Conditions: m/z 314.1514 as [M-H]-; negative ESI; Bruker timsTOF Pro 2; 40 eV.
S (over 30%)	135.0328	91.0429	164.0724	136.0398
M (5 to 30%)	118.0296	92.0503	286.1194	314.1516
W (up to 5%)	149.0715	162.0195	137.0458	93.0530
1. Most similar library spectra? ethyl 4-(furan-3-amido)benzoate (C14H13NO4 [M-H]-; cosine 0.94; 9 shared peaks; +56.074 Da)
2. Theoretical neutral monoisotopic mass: 315.1583
3. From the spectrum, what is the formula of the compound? C17H21N3O3
4. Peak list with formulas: 164.0724 C9H10NO2-, 135.0328 C7H5NO2-, 118.0296 C7H4NO-, 92.0503 C6H6N-, 91.0429 C6H5N-
5. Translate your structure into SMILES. CCOC(=O)c1ccc(NC(=O)Cc2c(C)nn(C)c2C)cc1
